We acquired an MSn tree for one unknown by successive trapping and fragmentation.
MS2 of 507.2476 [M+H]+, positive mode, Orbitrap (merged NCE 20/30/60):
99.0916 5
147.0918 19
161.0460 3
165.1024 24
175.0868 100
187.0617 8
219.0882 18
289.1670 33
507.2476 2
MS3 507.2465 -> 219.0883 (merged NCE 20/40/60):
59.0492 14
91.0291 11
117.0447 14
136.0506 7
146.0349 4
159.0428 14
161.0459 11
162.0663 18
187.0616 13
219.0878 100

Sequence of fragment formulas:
C25H31N8O4+ -(C15H20N4O2)-> C10H11N4O2+
Give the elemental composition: C25H30N8O4
Annotation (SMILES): COCCNc1cc(NC(=O)N2CCCc3cc(CN4CCN(C)CC4=O)c(C=O)nc32)ncc1C#N
Name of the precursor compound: Roblitinib
